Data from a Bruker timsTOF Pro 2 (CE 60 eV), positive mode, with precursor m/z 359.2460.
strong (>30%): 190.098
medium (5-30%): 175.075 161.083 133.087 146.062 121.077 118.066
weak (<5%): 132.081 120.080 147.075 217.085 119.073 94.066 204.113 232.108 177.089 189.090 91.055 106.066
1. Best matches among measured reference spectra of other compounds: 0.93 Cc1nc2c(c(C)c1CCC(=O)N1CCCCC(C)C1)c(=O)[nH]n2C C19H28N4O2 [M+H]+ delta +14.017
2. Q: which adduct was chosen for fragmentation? [M+H]+
3. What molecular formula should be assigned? C20H30N4O2
4. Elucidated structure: Cc1nc2c(c(C)c1CCC(=O)N1CCC(CC(C)C)C1)c(=O)[nH]n2C
